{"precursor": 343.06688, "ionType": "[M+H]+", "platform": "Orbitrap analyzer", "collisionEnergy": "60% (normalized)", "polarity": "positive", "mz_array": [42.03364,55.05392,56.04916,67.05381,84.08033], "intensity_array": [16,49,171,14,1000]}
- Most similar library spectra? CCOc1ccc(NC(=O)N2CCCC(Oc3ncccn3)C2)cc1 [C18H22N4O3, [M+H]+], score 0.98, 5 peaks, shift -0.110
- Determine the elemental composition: C14H19IN2
- Exercise: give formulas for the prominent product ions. 84.08033 C5H10N+, 56.04916 C3H6N+, 55.05392 C4H7+
- The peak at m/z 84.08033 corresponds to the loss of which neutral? C9H10IN
- Known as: 5-Iodo-2-(piperidin-3-yl)-1,2,3,4-tetrahydroisoquinoline
- Give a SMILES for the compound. Ic1cccc2c1CCN(C1CCCNC1)C2
